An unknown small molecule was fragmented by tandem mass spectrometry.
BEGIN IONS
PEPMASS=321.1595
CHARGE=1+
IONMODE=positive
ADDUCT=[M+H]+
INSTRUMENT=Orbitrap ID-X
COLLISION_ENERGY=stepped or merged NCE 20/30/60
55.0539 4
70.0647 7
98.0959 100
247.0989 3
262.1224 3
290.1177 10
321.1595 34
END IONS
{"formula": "C20H20N2O2", "smiles": "O=C(CN1CCCCC1)Nc1cccc2c1C(=O)c1ccccc1-2"}
